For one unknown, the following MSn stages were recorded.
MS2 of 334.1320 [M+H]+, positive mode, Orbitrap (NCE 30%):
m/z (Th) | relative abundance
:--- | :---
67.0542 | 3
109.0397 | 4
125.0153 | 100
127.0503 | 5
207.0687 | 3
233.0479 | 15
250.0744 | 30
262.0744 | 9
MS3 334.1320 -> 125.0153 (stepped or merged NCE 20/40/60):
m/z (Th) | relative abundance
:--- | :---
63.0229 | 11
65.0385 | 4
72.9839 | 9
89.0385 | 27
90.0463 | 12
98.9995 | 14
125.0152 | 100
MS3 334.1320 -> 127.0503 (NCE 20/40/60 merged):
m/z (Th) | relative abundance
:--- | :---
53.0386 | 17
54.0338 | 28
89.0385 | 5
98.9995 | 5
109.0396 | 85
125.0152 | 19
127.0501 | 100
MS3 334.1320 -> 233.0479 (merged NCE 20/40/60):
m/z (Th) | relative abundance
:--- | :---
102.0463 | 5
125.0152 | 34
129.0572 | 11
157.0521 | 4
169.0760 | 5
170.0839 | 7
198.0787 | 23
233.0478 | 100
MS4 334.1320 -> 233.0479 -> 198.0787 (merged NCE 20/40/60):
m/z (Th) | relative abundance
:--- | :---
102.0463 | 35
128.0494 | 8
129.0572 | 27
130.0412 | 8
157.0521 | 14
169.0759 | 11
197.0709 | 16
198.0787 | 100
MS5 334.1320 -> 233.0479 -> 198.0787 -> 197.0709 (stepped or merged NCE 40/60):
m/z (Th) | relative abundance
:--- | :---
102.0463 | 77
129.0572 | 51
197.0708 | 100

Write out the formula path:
C17H21ClN3O2+ -(C10H15N3O2)-> C7H6Cl+
C17H21ClN3O2+ -(C5H11NO)-> C12H10ClN2O+ -(Cl)-> C12H10N2O+ -(H)-> C12H9N2O+
Q: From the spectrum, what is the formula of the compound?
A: C17H20ClN3O2
Q: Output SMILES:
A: Cc1cc(C(=O)NCc2ccccc2Cl)n(C2CCOCC2)n1
